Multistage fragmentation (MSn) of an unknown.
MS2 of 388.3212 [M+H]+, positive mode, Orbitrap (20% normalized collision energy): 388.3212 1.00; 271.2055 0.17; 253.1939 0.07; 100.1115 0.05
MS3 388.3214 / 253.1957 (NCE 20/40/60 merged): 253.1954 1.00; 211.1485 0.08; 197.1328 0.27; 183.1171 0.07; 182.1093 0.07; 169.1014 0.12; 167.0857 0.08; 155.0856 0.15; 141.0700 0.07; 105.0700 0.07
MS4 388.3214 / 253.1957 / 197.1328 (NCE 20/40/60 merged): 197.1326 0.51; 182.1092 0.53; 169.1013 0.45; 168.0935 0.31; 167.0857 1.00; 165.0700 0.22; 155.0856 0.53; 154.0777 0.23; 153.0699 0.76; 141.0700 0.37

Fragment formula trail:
C25H42NO2+, minus C6H17NO2 gives C19H25+, minus C4H8 gives C15H17+
{"formula": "C25H41NO2", "class": "Lipids and lipid-like molecules > Steroids and steroid derivatives > Androstane steroids", "smiles": "CCN(CC)CCOC1CCC2(C)C(=CCC3C4CCC(=O)C4(C)CCC32)C1"}
